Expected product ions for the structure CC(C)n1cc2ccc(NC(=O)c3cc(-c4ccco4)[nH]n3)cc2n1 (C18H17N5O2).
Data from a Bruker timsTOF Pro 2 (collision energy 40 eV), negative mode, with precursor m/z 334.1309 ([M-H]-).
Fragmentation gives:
strong (>30%): 92.015 133.040 158.036
medium (5-30%): 105.046 131.048 249.077 290.069 334.130
weak (<5%): 65.014 292.086
